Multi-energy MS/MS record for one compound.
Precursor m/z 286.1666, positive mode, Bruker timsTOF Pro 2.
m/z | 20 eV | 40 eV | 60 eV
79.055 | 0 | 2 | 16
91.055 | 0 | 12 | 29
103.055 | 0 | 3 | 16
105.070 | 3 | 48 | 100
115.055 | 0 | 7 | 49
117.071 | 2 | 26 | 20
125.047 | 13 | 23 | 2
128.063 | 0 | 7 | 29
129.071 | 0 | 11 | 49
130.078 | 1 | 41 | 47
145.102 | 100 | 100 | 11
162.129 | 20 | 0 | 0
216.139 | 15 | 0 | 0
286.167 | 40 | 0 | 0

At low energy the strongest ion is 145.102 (C11H13+), but at high energy 105.070 (C8H9+) outgrows it.
Ionization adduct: [M+H]+. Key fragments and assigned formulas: 216.139 C14H18NO+; 162.129 C11H16N+; 145.102 C11H13+; 130.078 C10H10+; 129.071 C10H9+; 128.063 C10H8+; 125.047 C4H5N4O+; 117.071 C9H9+. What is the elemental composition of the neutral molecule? C15H19N5O. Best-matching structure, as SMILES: Cc1ccc(C2CCCN2C(=O)CCc2nn[nH]n2)cc1.
